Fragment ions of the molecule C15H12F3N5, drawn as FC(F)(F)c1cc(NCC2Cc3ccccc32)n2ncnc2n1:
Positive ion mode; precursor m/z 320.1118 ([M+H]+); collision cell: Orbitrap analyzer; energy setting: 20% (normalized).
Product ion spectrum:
tall: 117.0698; 320.1117
medium: 204.0492
